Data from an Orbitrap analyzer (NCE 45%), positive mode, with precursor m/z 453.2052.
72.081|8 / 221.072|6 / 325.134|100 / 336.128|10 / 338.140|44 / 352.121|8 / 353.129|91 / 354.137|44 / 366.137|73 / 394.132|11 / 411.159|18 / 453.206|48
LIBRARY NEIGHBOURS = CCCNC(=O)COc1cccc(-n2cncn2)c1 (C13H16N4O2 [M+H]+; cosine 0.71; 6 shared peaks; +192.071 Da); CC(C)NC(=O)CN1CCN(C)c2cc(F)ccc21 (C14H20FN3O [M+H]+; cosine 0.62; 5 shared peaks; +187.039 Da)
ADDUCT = [M+H]+
CANDIDATE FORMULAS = C12H30F2N8O6S (+0.5 ppm), C15H35ClF2N6OS2 (+2.0 ppm), C26H24N6O2 (+4.1 ppm); 104 CHNOPSFCl formulas within 5 ppm
FORMULA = C26H24N6O2
PRECURSOR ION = C26H25N6O2+
NEUTRAL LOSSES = C3H6 (propene) to 411.159
CLASS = Benzodiazines
SMILES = CC(C)NC(=O)COc1cccc(-c2nc(Nc3ccc4[nH]ncc4c3)c3ccccc3n2)c1
